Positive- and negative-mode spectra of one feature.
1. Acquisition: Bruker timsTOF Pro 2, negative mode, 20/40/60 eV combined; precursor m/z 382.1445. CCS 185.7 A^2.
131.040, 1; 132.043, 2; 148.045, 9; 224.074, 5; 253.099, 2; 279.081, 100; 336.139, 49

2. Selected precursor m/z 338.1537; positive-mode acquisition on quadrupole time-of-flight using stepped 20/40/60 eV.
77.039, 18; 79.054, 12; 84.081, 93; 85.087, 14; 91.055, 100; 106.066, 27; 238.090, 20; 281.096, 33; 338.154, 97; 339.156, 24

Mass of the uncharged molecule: 337.1463 from 382.1445 as [M+HCOO]-; 337.1464 from 338.1537 as [M+H]+.
Question: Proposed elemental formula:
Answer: C16H23N3O3S
Question: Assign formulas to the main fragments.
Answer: from the [M+H]+ precursor, 281.096 C13H17N2O3S+, 238.090 C12H16NO2S+, 106.066 C7H8N+, 91.055 C7H7+, 84.081 C5H10N+
Question: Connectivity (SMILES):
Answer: N(CC=C)C(=O)NCc1cccc(S(=O)(=O)N2CCCCC2)c1
